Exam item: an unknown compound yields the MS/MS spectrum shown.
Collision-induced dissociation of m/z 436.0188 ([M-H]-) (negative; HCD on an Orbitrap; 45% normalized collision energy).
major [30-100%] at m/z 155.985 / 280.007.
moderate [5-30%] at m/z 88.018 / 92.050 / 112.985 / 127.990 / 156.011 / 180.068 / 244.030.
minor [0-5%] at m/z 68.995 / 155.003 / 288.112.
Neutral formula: C18H16ClN3O4S2
Structure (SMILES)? Nc1cc(Cl)c(S(=O)(=O)Nc2ccccc2)cc1S(=O)(=O)Nc1ccccc1
